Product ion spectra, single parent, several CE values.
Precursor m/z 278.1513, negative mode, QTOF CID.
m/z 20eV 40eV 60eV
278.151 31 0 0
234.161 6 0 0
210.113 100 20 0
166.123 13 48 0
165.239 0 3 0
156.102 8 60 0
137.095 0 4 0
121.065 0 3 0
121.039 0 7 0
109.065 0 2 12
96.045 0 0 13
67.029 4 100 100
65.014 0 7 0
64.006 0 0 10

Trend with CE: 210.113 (C11H16NO3-) dominant early, 67.029 (C3H3N2-) dominant late.
Q: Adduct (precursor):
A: [M-H]-
Q: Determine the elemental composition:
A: C14H21N3O3
Q: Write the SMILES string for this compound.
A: O=C(O)CC1CCCN(C(=O)CCn2cccn2)CC1
Q: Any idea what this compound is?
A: 2-{1-[3-(1H-pyrazol-1-yl)propanoyl]azepan-4-yl}acetic acid
